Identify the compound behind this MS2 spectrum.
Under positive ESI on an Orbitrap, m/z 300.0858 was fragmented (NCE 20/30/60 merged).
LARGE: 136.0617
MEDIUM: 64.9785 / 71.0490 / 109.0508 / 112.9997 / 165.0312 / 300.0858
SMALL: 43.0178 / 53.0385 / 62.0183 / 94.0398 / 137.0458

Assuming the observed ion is [M+H]+, M is 300.0858 - 1.0073 = 299.0785 Da.
Taking C10H14N5O4P from the 19 candidates at 5 ppm (+0.6 ppm error, RDBE 7).
Breaking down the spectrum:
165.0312 C5H10O4P+, loss of C5H5N5
136.0617 C5H6N5+, loss of C5H9O4P
112.9997 CH6O4P+, loss of C9H9N5
71.0490 C4H7O+, loss of C6H8N5O3P
64.9785 H2O2P+, loss of C10H13N5O2
53.0385 C4H5+, loss of C6H10N5O4P
Observed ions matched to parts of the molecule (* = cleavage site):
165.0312 *CC1(OCP(=O)(O)O)CC1
136.0617 *n1cnc2cnc(N)nc21
112.9997 *OCP(=O)(O)O
53.0385 *CC1(*)CC1
It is Besifovir, C10H14N5O4P; SMILES string O(CP(=O)(O)O)C1(Cn2cnc3cnc(N)nc32)CC1.
